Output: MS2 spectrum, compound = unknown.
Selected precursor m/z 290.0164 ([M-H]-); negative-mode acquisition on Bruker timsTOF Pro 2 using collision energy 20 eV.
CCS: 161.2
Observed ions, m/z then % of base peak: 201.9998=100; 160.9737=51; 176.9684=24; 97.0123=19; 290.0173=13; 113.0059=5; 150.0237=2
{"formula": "C10H13NO5S2", "smiles": "Cc1ccc(S(=O)(=O)N2CCOCC2C(=O)O)s1"}
